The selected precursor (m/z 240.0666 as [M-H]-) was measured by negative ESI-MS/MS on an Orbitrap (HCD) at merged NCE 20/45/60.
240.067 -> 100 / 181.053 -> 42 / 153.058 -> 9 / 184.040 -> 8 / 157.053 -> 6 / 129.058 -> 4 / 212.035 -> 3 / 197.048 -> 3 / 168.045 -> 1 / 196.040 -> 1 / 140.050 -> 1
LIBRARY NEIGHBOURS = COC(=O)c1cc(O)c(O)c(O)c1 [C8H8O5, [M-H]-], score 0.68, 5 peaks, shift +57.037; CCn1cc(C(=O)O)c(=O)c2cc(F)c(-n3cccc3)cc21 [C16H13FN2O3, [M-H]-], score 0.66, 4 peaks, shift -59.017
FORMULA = C14H11NO3
RDBE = 10
NP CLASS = Alkaloids; Tryptophan alkaloids; Carbazole alkaloids
SMILES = c1ccc2c(c1)[nH]c1c(O)cc(C(=O)OC)cc12
NAME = Clausine E
MAIN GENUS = Clausena
